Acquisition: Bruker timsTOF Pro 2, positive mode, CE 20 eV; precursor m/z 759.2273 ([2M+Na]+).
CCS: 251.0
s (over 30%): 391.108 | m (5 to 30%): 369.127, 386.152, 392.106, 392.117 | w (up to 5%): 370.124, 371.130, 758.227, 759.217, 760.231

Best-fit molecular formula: C17H18F2N2O5.
